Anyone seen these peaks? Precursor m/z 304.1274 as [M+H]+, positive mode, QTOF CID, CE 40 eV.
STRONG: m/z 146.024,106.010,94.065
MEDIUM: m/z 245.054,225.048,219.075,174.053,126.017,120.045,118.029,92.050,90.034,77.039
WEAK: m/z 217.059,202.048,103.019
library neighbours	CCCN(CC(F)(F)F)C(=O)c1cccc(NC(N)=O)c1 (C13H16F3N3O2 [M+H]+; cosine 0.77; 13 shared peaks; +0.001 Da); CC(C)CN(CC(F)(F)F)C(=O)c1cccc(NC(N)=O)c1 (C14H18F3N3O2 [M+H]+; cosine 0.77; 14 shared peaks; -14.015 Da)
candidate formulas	C16H18FN3S (-1.4 ppm), C10H17F4N3O3 (-1.6 ppm), C13H16F3N3O2 (+2.2 ppm), C10H23ClFN3O2S (+5.8 ppm), C15H17N3O4 (-5.9 ppm); 32 CHNOPSFCl formulas within 10 ppm
formula	C13H16F3N3O2
diagnostic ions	77.039 = phenyl
smiles	CC(C)NC(=O)Nc1cccc(C(=O)NCC(F)(F)F)c1
name	3-{[(propan-2-yl)carbamoyl]amino}-N-(2,2,2-trifluoroethyl)benzamide
